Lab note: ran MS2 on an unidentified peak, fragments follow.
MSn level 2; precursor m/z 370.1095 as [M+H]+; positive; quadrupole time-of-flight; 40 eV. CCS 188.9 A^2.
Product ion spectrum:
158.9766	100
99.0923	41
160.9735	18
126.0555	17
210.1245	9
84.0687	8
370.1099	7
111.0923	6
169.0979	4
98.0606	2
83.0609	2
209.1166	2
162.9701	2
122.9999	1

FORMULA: C17H21Cl2N3O2
SMILES: O=C1CCC(=O)N1CCN1CCN(Cc2ccc(Cl)cc2Cl)CC1
